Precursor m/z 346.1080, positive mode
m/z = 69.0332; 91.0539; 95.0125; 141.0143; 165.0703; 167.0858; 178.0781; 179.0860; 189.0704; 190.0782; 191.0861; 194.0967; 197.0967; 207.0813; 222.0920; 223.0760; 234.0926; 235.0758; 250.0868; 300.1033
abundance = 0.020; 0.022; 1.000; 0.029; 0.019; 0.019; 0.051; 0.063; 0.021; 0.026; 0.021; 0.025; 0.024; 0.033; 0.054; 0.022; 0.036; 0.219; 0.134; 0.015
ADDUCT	[M+H]+
NEUTRAL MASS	345.1001
CANDIDATE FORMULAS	C14H21ClN3O3P (-0.5 ppm), C21H15NO4 (+1.8 ppm), C19H17F2NOS (+2.4 ppm), C15H17F2NO6 (-4.8 ppm); 39 CHNOPSFCl formulas within 5 ppm
FORMULA	C21H15NO4
PRECURSOR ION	C21H16NO4+
SMILES	c1ccoc1C(=O)Nc1ccc(-c2cc3ccccc3oc2=O)c(C)c1
INSTRUMENT	Orbitrap ID-X
COLLISION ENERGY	NCE 60%
